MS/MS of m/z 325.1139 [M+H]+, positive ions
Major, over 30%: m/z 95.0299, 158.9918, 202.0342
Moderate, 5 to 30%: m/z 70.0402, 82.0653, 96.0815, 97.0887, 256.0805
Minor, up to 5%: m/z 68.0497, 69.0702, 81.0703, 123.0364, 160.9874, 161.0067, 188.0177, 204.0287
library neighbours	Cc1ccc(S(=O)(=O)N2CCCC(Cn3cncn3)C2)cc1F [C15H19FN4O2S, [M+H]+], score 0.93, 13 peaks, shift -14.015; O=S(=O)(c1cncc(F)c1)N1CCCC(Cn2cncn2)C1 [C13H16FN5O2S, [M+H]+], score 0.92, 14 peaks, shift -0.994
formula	C14H17FN4O2S
smiles	O=S(=O)(c1cccc(F)c1)N1CCCC(Cn2cncn2)C1
name	1-(3-fluorobenzenesulfonyl)-3-[(1H-1,2,4-triazol-1-yl)methyl]piperidine
instrument	Bruker timsTOF Pro 2
collision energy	40 eV
ccs	170.6
